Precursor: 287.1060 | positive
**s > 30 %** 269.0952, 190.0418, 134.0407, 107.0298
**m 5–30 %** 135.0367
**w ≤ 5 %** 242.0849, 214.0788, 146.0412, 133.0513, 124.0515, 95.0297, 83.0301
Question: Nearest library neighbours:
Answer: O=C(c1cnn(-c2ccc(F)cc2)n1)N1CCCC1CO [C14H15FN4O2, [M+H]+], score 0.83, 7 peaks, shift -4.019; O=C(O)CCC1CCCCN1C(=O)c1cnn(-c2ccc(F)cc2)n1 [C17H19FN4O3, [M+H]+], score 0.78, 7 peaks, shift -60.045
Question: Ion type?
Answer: [M+H]+
Question: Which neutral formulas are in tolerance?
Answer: C20H14O2 (-2.3 ppm), C13H11FN6O (+3.1 ppm), C9H19FN2O5S (-4.0 ppm), C12H15FN2O5 (+7.8 ppm), C10H17F3N2O2S (+8.5 ppm); 43 CHNOPSFCl formulas within 10 ppm
Question: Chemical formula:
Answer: C13H11FN6O
Question: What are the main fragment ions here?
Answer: 269.0952 C13H10FN6+, 190.0418 C9H5FN3O+
Question: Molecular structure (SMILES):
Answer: Cn1ccc(NC(=O)c2cnn(-c3ccc(F)cc3)n2)n1
Question: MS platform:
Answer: Bruker timsTOF Pro 2
Question: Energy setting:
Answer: 40 eV
Question: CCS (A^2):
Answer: 167.0
